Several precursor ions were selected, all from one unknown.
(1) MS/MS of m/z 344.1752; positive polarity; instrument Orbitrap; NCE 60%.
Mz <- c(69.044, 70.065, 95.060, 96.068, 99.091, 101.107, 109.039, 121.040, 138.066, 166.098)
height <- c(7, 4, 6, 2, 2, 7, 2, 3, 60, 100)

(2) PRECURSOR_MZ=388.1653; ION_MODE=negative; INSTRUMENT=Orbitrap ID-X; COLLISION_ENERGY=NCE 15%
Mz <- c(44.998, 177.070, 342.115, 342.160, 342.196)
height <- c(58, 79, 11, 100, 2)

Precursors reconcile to 343.1679 from 344.1752 as [M+H]+, 343.1671 from 388.1653 as [M+HCOO]-.
Determine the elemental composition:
C14H25N5O3S
Main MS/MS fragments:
from the [M+H]+ precursor, 166.098 C8H12N3O+, 138.066 C6H8N3O+, 101.107 C5H13N2+, 95.060 C5H7N2+, 69.044 C3H5N2+
Structure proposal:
CCn1nc(C)c(NC(=O)N2CCCN(S(C)(=O)=O)CC2)c1C
